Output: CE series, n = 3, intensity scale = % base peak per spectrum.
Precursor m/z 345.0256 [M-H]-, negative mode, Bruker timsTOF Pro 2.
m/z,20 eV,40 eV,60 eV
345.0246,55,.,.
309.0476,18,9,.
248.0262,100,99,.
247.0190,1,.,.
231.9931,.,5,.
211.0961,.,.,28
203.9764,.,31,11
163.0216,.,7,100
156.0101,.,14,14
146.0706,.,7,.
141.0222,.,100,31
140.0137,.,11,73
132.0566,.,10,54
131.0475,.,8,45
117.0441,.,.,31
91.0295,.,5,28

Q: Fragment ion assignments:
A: 309.0476 C12H13N4O2S2-, 248.0262 C8H11ClN3O2S-, 203.9764 C6H5ClN2O2S-, 141.0222 C6H6ClN2-, 117.0441 C7H5N2-, 91.0295 C5H3N2-
Q: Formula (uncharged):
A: C12H15ClN4O2S2
Q: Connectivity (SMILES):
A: CCNc1ncc(S(=O)(=O)N(C)Cc2cscn2)cc1Cl
